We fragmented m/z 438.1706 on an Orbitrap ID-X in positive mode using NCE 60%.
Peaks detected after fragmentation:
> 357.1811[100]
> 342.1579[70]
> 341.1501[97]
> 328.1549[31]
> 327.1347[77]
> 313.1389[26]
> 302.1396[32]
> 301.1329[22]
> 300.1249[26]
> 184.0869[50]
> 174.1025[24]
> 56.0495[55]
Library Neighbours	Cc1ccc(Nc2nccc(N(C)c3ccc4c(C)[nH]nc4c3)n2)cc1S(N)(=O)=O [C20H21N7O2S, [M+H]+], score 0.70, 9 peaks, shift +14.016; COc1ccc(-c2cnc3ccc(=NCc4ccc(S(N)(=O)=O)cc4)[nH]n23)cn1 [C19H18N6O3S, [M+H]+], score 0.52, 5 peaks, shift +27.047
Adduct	[M+H]+
Neutral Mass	437.1634
Candidate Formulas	C21H23N7O2S (-0.2 ppm), C13H27N9O4S2 (+1.3 ppm), C16H27N3O11 (-2.8 ppm), C16H33ClFNO7S (-3.9 ppm); 94 CHNOPSFCl formulas within 5 ppm
Formula	C21H23N7O2S
Precursor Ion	C21H24N7O2S+
Smiles	c1(N(C)c2ccnc(Nc3ccc(C)c(S(N)(=O)=O)c3)n2)ccc2c(C)n(C)nc2c1
Name	Pazopanib
